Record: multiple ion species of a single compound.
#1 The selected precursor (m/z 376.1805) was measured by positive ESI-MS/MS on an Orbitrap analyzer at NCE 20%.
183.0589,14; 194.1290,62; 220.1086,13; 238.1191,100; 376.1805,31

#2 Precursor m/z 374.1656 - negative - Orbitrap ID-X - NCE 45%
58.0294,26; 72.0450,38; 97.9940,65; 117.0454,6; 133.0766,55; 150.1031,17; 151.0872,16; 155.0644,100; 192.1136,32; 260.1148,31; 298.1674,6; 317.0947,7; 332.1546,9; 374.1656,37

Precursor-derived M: 375.1732 from 376.1805 as [M+H]+; 375.1729 from 374.1656 as [M-H]-.
{"formula": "C18H25N5O2S", "fragments": "from the [M-H]- precursor, 192.1136 C10H14N3O-, 155.0644 C7H11N2S-, 133.0766 C8H9N2-, 97.9940 C3H2N2S-, 72.0450 C3H6NO-", "smiles": "s1c(C(C)(C)C)cnc1NC(=O)c1cnn2c1CC(CNC(C)=O)CC2"}
